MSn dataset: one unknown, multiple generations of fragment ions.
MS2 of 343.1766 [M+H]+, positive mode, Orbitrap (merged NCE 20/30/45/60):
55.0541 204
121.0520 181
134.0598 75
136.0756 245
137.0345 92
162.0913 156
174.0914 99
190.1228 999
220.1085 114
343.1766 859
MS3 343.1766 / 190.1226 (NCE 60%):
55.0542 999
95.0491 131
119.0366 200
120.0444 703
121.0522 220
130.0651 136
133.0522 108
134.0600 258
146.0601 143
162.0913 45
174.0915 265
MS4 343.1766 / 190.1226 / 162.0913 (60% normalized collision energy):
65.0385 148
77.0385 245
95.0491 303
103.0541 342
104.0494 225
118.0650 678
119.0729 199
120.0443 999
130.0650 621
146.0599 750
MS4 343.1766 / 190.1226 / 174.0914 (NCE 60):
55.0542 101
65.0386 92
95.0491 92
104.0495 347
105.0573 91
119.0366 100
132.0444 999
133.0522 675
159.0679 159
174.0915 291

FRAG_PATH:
C18H23N4O3+, minus C6H7N3O2 gives C12H16NO+, minus C2H4 gives C10H12NO+
C18H23N4O3+, minus C6H7N3O2 gives C12H16NO+, minus CH4 gives C11H12NO+
1. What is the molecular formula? C18H22N4O3
2. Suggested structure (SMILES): COc1ccccc1N1CCC(NC(=O)c2ccc(=O)n(C)n2)CC1
